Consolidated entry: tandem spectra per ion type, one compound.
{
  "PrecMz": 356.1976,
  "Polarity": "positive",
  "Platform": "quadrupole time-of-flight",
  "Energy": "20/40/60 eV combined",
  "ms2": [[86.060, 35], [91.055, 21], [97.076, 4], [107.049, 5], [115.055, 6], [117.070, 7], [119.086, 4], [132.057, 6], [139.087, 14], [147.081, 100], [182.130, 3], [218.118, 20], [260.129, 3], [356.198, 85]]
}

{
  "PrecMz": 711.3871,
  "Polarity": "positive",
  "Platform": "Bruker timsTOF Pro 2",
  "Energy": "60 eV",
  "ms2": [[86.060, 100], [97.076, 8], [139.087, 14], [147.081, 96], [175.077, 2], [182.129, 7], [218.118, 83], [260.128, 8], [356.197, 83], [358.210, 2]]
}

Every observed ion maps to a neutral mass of 355.1903 from 356.1976 as [M+H]+; 355.1899 from 711.3871 as [2M+H]+.
Formula	C20H25N3O3
Fragments	from the [M+H]+ precursor, 218.118 C13H16NO2+, 147.081 C10H11O+, 139.087 C7H11N2O+, 91.055 C7H7+, 86.060 C4H8NO+
Smiles	COc1ccc2c(c1)C(C(=O)N1CCOCC1c1c(C)n[nH]c1C)CC2
